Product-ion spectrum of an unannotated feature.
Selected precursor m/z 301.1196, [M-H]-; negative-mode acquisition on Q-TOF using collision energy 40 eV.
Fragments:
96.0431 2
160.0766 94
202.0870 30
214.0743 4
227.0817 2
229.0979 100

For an [M-H]- ion, the uncharged species has mass 301.1196 + 1.0073 = 302.1269 Da.
Q: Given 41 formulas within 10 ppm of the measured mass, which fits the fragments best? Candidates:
C16H18N2O4 +0.7 ppm, 99%
C11H19ClN6O2 +3.6 ppm, 99%
C10H19N6O3P +4.1 ppm, 99%
Parsimony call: C16H18N2O4 (+0.7 ppm, RDBE 9) beats C11H19ClN6O2, which covers the fragments equally but needs more heteroatom kinds.
Interpretation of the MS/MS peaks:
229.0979 C13H13N2O2-, loss of C3H4O2
214.0743 C12H10N2O2-, loss of C4H7O2
202.0870 C12H12NO2-, loss of C4H5NO2
160.0766 C10H10NO-, loss of C6H7NO3
The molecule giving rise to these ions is O=C(NC1(C(=O)O)CCC1)c1ccc(N2CCCC2=O)cc1 (C16H18N2O4).
